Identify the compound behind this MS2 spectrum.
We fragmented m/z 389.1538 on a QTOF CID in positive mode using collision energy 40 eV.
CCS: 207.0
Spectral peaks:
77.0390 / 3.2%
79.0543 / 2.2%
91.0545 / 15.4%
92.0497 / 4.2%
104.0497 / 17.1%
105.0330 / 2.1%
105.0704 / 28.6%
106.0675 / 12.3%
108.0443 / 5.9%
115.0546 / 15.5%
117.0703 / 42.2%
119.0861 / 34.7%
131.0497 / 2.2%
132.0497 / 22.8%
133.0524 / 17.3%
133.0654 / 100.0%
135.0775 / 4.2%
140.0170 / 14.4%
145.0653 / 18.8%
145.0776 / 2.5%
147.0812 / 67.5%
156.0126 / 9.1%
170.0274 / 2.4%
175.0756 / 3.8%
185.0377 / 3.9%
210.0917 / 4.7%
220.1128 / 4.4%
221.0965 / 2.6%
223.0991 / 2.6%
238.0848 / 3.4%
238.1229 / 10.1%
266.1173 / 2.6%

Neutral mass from [M+H]+: 389.1538 - 1.0073 = 388.1465 Da.
Of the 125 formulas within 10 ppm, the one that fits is C20H24N2O4S (+2.2 ppm, RDBE 10).
Which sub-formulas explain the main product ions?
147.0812 C10H11O+, loss of C10H14N2O3S
133.0654 C9H9O+, loss of C11H16N2O3S
119.0861 C9H11+, loss of C11H14N2O4S
117.0703 C9H9+, loss of C11H16N2O4S
105.0704 C8H9+, loss of C12H16N2O4S
Observed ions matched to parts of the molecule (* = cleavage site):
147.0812 *COc1ccc2c(c1)CCC2
133.0654 *Oc1ccc2c(c1)CCC2
119.0861 *c1ccc2c(c1)CCC2
117.0703 *c1ccc2c(c1)CCC2
Output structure N(C(=O)COc1ccc2c(c1)CCC2)c1ccc(S(=O)(=O)NC(C)C)cc1, formula C20H24N2O4S.
